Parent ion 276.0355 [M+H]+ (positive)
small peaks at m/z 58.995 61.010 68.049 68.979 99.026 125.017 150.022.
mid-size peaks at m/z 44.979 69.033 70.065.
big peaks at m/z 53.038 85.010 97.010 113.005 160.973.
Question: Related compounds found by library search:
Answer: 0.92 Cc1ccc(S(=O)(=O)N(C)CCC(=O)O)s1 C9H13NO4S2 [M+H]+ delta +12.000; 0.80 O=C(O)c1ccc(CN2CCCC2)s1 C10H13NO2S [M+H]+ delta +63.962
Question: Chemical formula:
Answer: C10H13NO4S2
Question: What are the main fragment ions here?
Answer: 160.973 C5H5O2S2+; 150.022 C4H8NO3S+; 99.026 C5H7S+; 97.010 C5H5S+; 85.010 C4H5S+; 70.065 C4H8N+; 69.033 C4H5O+; 53.038 C4H5+
Question: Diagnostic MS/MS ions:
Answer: 70.065 = pyrrolinium (proline/pyrrolidine immonium)
Question: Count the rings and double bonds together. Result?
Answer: 5
Question: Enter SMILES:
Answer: Cc1ccc(S(=O)(=O)N2CCCC2C(=O)O)s1
Question: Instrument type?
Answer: Orbitrap ID-X
Question: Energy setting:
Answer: 60% (normalized)
